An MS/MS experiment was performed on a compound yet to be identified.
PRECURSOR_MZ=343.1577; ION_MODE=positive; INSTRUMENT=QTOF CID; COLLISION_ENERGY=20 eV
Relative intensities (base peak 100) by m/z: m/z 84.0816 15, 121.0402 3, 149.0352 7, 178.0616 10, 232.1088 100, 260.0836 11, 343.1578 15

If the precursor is [M+H]+, then M = 343.1577 - 1.0073 = 342.1504 Da.
Of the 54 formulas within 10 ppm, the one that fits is C18H19FN4O2 (+3.6 ppm, RDBE 11).
Which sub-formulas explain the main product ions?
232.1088 C12H14N3O2+, loss of C6H6FN
178.0616 C8H8N3O2+, loss of C10H12FN
149.0352 C7H5N2O2+, loss of C11H15FN2
84.0816 C5H10N+, loss of C13H10FN3O2; tetrahydropyridinium (piperidine type)
Each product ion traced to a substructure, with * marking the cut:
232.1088 *C1CCN(C(=O)c2ccc(C(N)=O)cn2)CC1
149.0352 *C(=O)c1ccc(C(N)=O)cn1
84.0816 *C1CCN(*)CC1
The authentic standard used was 6-{4-[(2-fluorophenyl)amino]piperidine-1-carbonyl}pyridine-3-carboxamide, C18H19FN4O2, SMILES NC(=O)c1ccc(C(=O)N2CCC(Nc3ccccc3F)CC2)nc1.
